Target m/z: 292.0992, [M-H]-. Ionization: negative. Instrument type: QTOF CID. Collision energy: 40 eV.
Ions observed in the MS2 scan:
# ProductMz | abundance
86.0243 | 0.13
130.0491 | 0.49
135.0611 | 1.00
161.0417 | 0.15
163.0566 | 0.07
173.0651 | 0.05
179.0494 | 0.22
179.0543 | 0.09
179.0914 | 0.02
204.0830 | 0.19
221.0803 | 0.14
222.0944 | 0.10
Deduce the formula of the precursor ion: C15H15FNO4-
What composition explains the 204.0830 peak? C12H11FNO-
Give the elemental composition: C15H16FNO4
Please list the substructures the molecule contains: carboxylic acid; amide; benzene ring; morpholine; aryl fluoride
SMILES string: O=C(O)C1CN(C(=O)C2CC2c2cccc(F)c2)CCO1
